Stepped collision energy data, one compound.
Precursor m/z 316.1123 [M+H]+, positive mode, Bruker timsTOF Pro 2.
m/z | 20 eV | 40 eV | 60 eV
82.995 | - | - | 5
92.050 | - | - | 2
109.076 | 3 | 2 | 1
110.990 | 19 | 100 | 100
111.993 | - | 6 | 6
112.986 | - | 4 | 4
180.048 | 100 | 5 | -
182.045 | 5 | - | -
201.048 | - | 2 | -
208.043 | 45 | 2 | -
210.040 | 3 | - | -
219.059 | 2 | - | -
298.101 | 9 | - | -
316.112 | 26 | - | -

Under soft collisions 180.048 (C9H10NOS+) leads; under hard collisions 110.990 (C5H3OS+) leads.
MolecularFormula:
C16H17N3O2S
Propose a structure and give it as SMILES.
Cc1ccnc(NC(=O)C2CCCN2C(=O)c2cccs2)c1
